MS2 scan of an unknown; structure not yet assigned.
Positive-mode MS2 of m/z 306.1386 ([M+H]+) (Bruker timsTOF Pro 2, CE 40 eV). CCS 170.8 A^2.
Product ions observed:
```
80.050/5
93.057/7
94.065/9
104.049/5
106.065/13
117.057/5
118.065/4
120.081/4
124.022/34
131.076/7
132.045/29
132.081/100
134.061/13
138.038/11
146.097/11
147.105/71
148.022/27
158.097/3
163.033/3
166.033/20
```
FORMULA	C14H19N5OS
SMILES	CCC(C)c1ccccc1NC(=O)CSc1nnnn1C
